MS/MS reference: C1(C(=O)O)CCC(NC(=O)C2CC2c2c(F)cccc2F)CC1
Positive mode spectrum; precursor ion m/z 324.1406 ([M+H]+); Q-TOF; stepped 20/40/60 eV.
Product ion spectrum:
{"peaks": {"181.0467": [100, "C10H7F2O+"], "127.0358": [53, "C7H5F2+"], "153.0515": [38, "C9H7F2+"], "133.0455": 26, "324.1419": [22, "C17H20F2NO3+"], "126.0918": [18, "C7H12NO+"], "198.0732": [11, "C10H10F2NO+"], "81.0701": [9, "C6H9+"], "144.1023": [8, "C7H14NO2+"], "306.1302": [5, "C17H18F2NO2+"], "151.0359": [5, "C9H5F2+"], "79.0544": [2, "C6H7+"]}}
CCS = 174.6
